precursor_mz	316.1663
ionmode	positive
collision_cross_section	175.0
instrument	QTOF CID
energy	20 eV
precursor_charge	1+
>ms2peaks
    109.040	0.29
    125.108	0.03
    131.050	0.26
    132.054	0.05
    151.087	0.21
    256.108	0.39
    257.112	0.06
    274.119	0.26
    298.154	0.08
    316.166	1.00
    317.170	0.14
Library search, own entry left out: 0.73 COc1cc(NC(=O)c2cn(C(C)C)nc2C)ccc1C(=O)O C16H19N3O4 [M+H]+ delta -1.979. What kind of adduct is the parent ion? [M+H]+. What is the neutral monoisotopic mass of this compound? 315.1583. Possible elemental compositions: C8H23FN7O3P (+2.0 ppm), C17H21N3O3 (+2.3 ppm), C10H26FN5OS2 (+8.7 ppm); 34 CHNOPSFCl formulas within 10 ppm. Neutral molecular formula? C17H21N3O3. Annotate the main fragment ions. 298.154 C17H20N3O2+, 274.119 C14H16N3O3+, 256.108 C14H14N3O2+, 151.087 C8H11N2O+, 131.050 C9H7O+, 125.108 C7H13N2+, 109.040 C5H5N2O+. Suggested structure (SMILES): Cc1nn(C(C)C)cc1C(=O)NCCc1ccc(C(=O)O)cc1. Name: 4-(2-{[3-methyl-1-(propan-2-yl)-1H-pyrazol-4-yl]formamido}ethyl)benzoic acid.
